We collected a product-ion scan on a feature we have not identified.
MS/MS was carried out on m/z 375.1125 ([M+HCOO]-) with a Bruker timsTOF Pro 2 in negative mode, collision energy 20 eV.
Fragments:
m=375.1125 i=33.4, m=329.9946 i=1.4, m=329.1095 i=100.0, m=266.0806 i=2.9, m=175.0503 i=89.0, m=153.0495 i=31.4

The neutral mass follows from [M+HCOO]- as 375.1125 - 44.9982 = 330.1143 Da.
Formula: C16H18N4O2S, -2.3 ppm, RDBE 10 (one of 69 candidates at 10 ppm).
Working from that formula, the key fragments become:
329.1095 C16H17N4O2S-, loss of formic acid from the adduct (CH2O2)
153.0495 C7H9N2S-, loss of C10H10N2O4
Name: 3-[({[(2-cyclopropyl-1,3-thiazol-4-yl)methyl]carbamoyl}amino)methyl]benzamide; Formula: C16H18N4O2S; SMILES: NC(=O)c1cccc(CNC(=O)NCc2csc(C3CC3)n2)c1
